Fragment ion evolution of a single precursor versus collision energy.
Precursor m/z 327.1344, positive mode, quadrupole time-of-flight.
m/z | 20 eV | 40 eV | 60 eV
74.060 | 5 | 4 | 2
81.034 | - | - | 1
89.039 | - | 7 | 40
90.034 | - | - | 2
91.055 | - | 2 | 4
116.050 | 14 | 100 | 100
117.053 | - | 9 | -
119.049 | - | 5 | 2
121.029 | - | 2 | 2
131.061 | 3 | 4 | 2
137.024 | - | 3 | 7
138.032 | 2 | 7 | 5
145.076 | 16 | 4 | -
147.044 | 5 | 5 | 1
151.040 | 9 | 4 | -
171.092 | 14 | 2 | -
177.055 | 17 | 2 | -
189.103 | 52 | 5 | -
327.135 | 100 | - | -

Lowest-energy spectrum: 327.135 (C18H19N2O4+) on top. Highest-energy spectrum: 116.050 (C8H6N+) on top.
- Precursor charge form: [M+H]+
- Which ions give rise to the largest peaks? 189.103 C11H13N2O+, 177.055 C10H9O3+, 171.092 C11H11N2+, 145.076 C9H9N2+, 116.050 C8H6N+, 89.039 C7H5+
- Assigned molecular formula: C18H18N2O4
- Proposed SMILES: N#Cc1ccc(CNCC(O)COc2ccc3c(c2)OCO3)cc1
